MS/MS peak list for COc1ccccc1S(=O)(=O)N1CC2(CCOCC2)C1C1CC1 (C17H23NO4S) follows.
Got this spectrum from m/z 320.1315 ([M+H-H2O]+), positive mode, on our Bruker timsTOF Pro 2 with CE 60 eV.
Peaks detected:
77.039 100
79.055 15
105.069 14
79.045 9
117.070 7
95.050 6
79.057 5
CCS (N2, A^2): 167.0
